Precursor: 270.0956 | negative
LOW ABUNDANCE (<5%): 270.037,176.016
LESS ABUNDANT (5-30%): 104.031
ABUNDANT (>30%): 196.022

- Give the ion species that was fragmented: [M-H]-
- Which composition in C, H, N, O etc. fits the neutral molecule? C10H16F3NO4
- Give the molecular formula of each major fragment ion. 104.031 C4H4F2N-
- What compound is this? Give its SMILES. O(C(=O)NC(CCC(F)(F)F)C(=O)O)C(C)(C)C
- Instrument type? Orbitrap ID-X
- Collision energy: 20% (normalized)
